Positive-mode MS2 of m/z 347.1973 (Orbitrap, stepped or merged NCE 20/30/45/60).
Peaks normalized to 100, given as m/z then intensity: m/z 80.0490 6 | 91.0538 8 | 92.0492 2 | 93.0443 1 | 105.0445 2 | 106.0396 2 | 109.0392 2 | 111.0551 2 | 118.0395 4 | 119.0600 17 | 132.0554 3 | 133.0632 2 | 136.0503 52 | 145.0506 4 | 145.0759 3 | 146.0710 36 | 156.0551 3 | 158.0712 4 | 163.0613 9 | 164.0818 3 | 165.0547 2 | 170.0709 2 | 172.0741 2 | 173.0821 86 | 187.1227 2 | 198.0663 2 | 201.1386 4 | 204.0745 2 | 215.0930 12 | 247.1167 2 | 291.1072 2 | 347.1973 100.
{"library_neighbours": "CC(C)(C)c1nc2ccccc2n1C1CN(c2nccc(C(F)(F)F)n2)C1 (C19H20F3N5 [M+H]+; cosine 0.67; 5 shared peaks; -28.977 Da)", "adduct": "[M+H]+", "candidate_formulas": "C16H27FN2O5 (-1.1 ppm), C20H22N6 (-1.6 ppm), C18H31ClO4 (-3.1 ppm), C17H31FN2S2 (-3.6 ppm); 21 CHNOPSFCl formulas within 5 ppm", "formula": "C20H22N6", "fragments": "201.1386 C13H17N2+, 173.0821 C9H9N4+, 158.0712 C9H8N3+, 156.0551 C9H6N3+, 146.0710 C8H8N3+, 145.0506 C7H5N4+, 119.0600 C7H7N2+, 118.0395 C6H4N3+", "smiles": "CC(C)(C)c1nc2ccccc2n1C1CN(c2nccn3nccc23)C1"}
